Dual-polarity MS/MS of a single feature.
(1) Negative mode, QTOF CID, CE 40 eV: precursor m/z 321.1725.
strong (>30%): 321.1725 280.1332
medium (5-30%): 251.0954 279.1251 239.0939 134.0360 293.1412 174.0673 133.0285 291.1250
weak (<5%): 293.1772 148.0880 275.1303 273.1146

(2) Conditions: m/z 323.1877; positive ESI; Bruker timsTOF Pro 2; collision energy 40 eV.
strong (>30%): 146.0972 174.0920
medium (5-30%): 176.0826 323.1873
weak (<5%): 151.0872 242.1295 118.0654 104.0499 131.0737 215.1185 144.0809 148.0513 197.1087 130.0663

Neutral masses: 322.1798 from 321.1725 as [M-H]-, 322.1804 from 323.1877 as [M+H]+.
1. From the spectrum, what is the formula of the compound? C19H22N4O
2. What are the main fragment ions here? from the [M-H]- precursor, 280.1332 C16H16N4O-, 279.1251 C16H15N4O-, 251.0954 C14H11N4O-, 239.0939 C13H11N4O-, 134.0360 C6H4N3O-
3. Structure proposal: O=C(Nc1cnc(CC2CC2)nc1)c1cccc(N2CCCC2)c1
